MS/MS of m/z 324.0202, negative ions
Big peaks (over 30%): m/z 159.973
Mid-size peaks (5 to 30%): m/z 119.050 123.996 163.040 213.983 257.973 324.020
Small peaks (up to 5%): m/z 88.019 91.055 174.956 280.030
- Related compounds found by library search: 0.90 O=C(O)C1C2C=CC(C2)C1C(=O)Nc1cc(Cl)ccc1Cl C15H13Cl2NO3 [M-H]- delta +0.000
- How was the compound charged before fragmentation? [M-H]-
- Formula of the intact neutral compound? C15H13Cl2NO3
- Formula, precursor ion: C15H12Cl2NO3-
- Unsaturation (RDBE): 9
- Structure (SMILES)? O=C(O)C1C2C=CC(C2)C1C(=O)Nc1ccc(Cl)c(Cl)c1
- Instrument: Orbitrap ID-X, MSn scans merged into one pseudo-MS2
- Which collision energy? NCE 20/30/40/60 merged
